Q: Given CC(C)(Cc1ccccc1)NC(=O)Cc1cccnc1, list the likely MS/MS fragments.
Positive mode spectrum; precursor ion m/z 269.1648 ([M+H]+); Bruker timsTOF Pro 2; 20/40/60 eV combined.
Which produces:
ProductMz	I	assignment
91.055	37	C7H7+
92.050	135	C6H6N+
93.058	510	C6H7N+
120.045	431	C7H6NO+
137.072	401	C7H9N2O+
269.166	999	C17H21N2O+
CCS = 169.6
